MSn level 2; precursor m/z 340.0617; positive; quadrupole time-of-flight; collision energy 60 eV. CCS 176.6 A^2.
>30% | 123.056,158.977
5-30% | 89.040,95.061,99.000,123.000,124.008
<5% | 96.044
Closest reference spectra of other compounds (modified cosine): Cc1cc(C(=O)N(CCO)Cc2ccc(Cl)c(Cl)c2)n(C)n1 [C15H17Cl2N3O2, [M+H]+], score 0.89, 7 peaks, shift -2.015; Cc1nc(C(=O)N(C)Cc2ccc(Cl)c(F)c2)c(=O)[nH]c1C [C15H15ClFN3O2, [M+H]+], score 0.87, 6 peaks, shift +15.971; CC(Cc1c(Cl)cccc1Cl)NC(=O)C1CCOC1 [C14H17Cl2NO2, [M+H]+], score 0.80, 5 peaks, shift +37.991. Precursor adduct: [M+H]+. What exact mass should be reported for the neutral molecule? 339.0541. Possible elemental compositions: C15H15Cl2N3O2 (+0.9 ppm), C13H11ClFN5O3 (+2.9 ppm), C11H13ClF3N5S (+3.5 ppm), C13H10F5NO4 (+4.2 ppm), C11H8ClF2N9 (-4.4 ppm); 104 CHNOPSFCl formulas within 10 ppm. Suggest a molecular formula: C15H15Cl2N3O2. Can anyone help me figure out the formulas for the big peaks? 158.977 C7H5Cl2+, 123.056 C6H7N2O+, 123.000 C7H4Cl+. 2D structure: Cc1nc(C(=O)N(C)Cc2cc(Cl)cc(Cl)c2)c(=O)[nH]c1C.
